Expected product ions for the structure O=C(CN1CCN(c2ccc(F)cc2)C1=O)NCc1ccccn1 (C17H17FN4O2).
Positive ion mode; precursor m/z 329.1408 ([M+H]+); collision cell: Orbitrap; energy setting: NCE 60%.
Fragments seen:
> (193.0771) 100 C10H10FN2O+
> (56.0492) 31 C3H6N+
> (122.0397) 6 C7H5FN+
> (165.0820) 5 C9H10FN2+
> (44.0493) 4 C2H6N+
> (148.0554) 3 C9H7FN+
> (136.0554) 2 C8H7FN+
> (110.0597) 2
